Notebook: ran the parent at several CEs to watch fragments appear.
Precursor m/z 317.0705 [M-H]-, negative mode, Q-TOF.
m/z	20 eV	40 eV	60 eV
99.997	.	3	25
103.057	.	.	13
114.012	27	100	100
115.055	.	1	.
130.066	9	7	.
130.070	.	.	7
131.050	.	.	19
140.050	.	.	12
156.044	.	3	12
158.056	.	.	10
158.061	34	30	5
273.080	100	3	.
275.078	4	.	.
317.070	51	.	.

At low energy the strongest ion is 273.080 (C15H14ClN2O-), but at high energy 114.012 (C5H5ClN-) outgrows it.
1. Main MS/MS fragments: 273.080 C15H14ClN2O-; 158.061 C10H8NO-; 140.050 C10H6N-; 131.050 C9H7O-; 114.012 C5H5ClN-; 103.057 C8H7-; 99.997 C4H3ClN-
2. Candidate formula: C16H15ClN2O3
3. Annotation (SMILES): Cn1cc(Cl)cc1C(=O)N1Cc2ccccc2CC1C(=O)O
4. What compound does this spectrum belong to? 2-(4-chloro-1-methyl-1H-pyrrole-2-carbonyl)-1,2,3,4-tetrahydroisoquinoline-3-carboxylic acid
